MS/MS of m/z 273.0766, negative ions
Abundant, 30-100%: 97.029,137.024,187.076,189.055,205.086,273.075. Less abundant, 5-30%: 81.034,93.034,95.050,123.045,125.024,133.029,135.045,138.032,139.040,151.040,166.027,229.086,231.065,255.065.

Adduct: [M-H]-
Formula: C15H14O5
Fragments: 205.086 C12H13O3-; 137.024 C7H5O3-; 97.029 C5H5O2-
Class: Flavans
Smiles: Oc1ccc(C2Oc3cc(O)cc(O)c3CC2O)cc1
Name: (+)-Afzelechin
Reported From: Prunus persica, Cassia fistula, Camellia sinensis, among others
Instrument: Orbitrap ID-X
Collision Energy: 30% (normalized)
